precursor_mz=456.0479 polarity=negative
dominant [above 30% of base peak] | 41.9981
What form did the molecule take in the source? [M-H]-
Candidate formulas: C21H11ClF3N5O2 (-0.4 ppm), C18H14F3N3O6S (-0.8 ppm), C25H16NO4PS (+3.1 ppm), C14H16N7O7PS (-3.9 ppm), C18H20ClN3O5S2 (+4.1 ppm); 180 CHNOPSFCl formulas within 5 ppm
What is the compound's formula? C18H14F3N3O6S
Proposed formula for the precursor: C18H13F3N3O6S-
Which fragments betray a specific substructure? 41.9981 = cyanate
Any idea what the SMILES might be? Cc1cc(-n2c(=O)[nH]c(=O)n(C)c2=O)ccc1Oc1ccc(S(=O)(=O)C(F)(F)F)cc1
Identified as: Ponazuril
Instrument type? Orbitrap ID-X
Collision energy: 60% (normalized)
